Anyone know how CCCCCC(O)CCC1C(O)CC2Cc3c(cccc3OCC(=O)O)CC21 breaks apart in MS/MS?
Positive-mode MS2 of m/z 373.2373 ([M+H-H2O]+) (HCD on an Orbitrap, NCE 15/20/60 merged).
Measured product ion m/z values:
Large, 30-100% | 355.2258 [C23H31O3+]; 257.1167 [C16H17O3+]; 243.1012 [C15H15O3+]; 215.0702 [C13H11O3+]; 203.0701 [C12H11O3+]; 197.0959 [C14H13O+]; 169.0647 [C12H9O+]; 157.0646 [C11H9O+]; 145.0645 [C10H9O+]; 67.0540 [C5H7+]
Medium, 5-30% | 217.0858 [C13H13O3+]; 191.0700 [C11H11O3+]; 156.0566 [C11H8O+]; 151.1479 [C11H19+]; 141.0696 [C11H9+]; 131.0489 [C9H7O+]; 129.0696 [C10H9+]; 107.0488 [C7H7O+]; 95.0853 [C7H11+]; 81.0696 [C6H9+]
